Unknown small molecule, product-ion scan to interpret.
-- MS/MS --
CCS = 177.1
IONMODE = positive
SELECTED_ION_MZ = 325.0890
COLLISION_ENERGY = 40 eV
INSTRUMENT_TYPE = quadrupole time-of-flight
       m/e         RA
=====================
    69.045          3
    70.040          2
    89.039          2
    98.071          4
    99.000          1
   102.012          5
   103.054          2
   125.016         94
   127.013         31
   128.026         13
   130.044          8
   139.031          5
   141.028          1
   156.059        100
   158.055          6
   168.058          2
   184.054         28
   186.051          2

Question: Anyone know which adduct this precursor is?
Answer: [M+H]+
Question: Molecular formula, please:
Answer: C14H17ClN4OS
Question: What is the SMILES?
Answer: CCn1cnnc1SC(C)C(=O)NCc1ccc(Cl)cc1
